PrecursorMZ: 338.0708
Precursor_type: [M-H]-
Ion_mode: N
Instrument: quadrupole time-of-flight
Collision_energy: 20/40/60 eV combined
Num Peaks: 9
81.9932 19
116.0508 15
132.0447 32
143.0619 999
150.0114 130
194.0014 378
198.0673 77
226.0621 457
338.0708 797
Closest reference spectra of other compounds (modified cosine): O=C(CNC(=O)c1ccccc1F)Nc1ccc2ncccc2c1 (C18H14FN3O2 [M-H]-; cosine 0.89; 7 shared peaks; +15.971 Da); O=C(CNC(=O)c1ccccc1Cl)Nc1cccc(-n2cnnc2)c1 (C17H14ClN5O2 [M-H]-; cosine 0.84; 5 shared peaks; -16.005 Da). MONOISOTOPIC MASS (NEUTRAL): 339.0775. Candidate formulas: C18H14ClN3O2 (+1.8 ppm), C14H20Cl2FNO3 (-6.9 ppm), C14H10ClN9 (+9.8 ppm); 89 CHNOPSFCl formulas within 10 ppm. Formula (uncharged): C18H14ClN3O2. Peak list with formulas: 226.0621 C12H8N3O2-; 194.0014 C9H5ClNO2-; 143.0619 C9H7N2-. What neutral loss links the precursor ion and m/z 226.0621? C6H5Cl. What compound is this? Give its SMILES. O=C(CNC(=O)c1ccccc1Cl)Nc1ccc2ncccc2c1.
